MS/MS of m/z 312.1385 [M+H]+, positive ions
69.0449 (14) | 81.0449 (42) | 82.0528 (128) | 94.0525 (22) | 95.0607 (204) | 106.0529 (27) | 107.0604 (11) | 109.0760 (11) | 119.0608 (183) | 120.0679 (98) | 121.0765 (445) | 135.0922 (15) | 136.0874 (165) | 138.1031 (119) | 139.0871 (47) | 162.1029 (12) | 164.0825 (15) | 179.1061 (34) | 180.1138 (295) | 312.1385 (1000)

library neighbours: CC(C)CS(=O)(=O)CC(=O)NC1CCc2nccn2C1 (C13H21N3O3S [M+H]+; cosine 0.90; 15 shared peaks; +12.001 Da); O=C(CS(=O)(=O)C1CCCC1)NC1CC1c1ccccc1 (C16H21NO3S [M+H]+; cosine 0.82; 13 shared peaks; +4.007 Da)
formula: C14H21N3O3S
fragments: 180.1138 C9H14N3O+; 136.0874 C7H10N3+; 121.0765 C7H9N2+; 119.0608 C7H7N2+; 95.0607 C5H7N2+
groups: amide; sulfone; imidazole
smiles: C1CCCC1S(=O)(=O)CC(=O)NC1CCc2nccn2C1
instrument: Bruker timsTOF Pro 2
collision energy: 20/40/60 eV combined
ccs: 167.8
